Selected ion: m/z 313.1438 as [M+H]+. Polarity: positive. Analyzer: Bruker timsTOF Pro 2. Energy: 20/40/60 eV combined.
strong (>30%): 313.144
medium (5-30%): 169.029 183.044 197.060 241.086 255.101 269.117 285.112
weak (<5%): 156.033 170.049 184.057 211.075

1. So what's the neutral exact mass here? 312.1353
2. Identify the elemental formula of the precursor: C14H22ClN4O2+
3. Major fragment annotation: 269.117 C12H18ClN4O+, 255.101 C11H16ClN4O+, 241.086 C10H14ClN4O+
4. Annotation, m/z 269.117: C12H18ClN4O+
5. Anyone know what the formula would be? C14H21ClN4O2
6. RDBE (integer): 6
7. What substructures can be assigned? aniline nitrogen; pyrimidine; aryl chloride
8. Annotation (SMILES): C1CCN(c2ncc(Cl)c(N3CCCOCC3)n2)CCO1
